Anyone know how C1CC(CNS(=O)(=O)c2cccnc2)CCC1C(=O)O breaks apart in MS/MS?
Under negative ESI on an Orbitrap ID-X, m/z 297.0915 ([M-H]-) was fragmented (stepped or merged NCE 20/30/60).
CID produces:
63.962 4 O2S-
64.970 3 HO2S-
79.981 3 H2NO2S-
93.045 37
141.996 8 C5H4NO2S-
157.007 100 C5H5N2O2S-
183.011 3 C8H7O3S-
297.091 55 C13H17N2O4S-
